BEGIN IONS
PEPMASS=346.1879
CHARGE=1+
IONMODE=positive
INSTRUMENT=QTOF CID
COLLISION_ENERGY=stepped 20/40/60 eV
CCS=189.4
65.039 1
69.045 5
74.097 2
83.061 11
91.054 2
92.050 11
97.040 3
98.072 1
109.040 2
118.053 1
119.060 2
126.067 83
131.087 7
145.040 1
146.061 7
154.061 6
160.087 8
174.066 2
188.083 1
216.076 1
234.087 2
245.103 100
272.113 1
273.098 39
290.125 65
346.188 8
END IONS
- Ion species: [M+H]+
- Candidate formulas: C10H29ClN7O2P (-0.8 ppm), C17H23N5O3 (+1.5 ppm), C17H31NO2S2 (+2.9 ppm), C15H28N3O4P (-3.2 ppm); 37 CHNOPSFCl formulas within 10 ppm
- Which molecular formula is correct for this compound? C17H23N5O3
- Precursor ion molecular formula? C17H24N5O3+
- What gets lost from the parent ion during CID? C4H8 (butene) to 290.125
- Identify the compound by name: N-tert-butyl-2-[(5-methyl-6-oxo-1-phenyl-1,4,5,6-tetrahydro-1,2,4-triazin-3-yl)formamido]acetamide
- Inferred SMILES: CC1NC(C(=O)NCC(=O)NC(C)(C)C)=NN(c2ccccc2)C1=O
